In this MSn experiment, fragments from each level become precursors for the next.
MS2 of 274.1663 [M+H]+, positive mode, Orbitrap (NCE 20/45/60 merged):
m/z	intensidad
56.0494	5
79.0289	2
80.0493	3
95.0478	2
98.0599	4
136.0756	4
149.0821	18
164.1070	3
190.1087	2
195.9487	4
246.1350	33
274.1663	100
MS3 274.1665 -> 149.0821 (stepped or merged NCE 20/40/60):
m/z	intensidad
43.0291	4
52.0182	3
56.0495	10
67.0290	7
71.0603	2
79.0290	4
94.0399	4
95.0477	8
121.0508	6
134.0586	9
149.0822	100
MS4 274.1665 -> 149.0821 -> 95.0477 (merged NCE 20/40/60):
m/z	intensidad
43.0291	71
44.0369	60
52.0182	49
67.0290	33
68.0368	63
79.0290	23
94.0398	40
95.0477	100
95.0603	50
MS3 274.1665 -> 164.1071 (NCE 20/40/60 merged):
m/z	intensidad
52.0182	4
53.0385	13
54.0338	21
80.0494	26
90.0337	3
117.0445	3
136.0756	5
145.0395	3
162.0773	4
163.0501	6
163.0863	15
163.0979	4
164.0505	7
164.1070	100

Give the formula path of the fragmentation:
C14H20N5O+ -(C7H11NO)-> C7H9N4+
Formula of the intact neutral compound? C14H19N5O. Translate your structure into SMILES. C1CCC12CN(c1ccc3nnc(CC)n3n1)CCO2.
